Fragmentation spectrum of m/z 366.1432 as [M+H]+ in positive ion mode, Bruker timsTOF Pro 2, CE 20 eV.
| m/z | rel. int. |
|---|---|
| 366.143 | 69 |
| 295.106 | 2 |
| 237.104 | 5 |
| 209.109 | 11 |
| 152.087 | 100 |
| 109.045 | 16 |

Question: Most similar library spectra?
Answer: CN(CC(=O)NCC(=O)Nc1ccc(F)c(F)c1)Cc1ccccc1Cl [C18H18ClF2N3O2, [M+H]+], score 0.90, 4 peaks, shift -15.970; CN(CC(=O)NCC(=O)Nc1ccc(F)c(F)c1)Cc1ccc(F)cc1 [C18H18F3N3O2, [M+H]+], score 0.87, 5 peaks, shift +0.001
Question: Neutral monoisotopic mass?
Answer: 365.1351
Question: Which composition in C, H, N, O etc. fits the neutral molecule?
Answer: C18H18F3N3O2
Question: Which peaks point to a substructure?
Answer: 109.045 = fluorobenzyl
Question: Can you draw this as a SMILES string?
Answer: CN(CC(=O)NCC(=O)Nc1ccc(F)c(F)c1)Cc1ccccc1F
